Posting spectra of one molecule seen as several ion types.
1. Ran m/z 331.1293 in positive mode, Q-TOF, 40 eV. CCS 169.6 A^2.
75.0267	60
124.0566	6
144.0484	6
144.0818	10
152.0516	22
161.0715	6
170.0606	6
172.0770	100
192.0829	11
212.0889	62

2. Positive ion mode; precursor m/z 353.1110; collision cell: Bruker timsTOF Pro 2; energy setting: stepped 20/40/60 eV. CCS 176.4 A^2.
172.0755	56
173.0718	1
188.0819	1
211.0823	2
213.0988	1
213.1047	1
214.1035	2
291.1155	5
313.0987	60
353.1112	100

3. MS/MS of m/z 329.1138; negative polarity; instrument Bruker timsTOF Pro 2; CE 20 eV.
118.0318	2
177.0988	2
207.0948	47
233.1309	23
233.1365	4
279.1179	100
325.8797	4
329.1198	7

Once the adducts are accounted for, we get 330.1220 from 331.1293 as [M+H]+, 330.1218 from 353.1110 as [M+Na]+, 330.1211 from 329.1138 as [M-H]-.
1. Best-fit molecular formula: C15H20F2N2O2S
2. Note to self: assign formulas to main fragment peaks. from the [M+Na]+ precursor, 313.0987 C15H18N2NaO2S+, 291.1155 C15H19N2O2S+, 172.0755 C11H10NO+
3. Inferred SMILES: CSC(C)C(=O)NC1CCN(c2ccccc2OC(F)F)C1
